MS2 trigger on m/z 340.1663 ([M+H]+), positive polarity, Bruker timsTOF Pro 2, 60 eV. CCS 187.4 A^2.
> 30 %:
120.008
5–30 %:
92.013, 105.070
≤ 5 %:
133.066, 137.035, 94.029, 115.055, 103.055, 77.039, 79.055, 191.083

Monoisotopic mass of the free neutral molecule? 339.1583
Which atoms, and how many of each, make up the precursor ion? C19H22N3O3+
MolecularFormula: C19H21N3O3
Equivalents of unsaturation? 11
Which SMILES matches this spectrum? O=C(NC1c2ccccc2CC1O)c1c[nH]c(C(=O)N2CCCC2)c1
